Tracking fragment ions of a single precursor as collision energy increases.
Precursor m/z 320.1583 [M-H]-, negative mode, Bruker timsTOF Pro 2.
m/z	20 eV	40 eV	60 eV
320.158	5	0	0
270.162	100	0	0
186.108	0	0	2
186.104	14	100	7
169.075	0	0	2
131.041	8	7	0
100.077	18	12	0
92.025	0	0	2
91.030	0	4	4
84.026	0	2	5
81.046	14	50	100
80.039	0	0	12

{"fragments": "270.162 C16H20N3O-, 186.104 C11H12N3-, 100.077 C5H10NO-", "formula": "C17H21F2N3O", "smiles": "C(CCC)C(=O)NC(Cc1nccn1C(F)F)c1ccccc1", "name": "N-{2-[1-(difluoromethyl)-1H-imidazol-2-yl]-1-phenylethyl}pentanamide"}
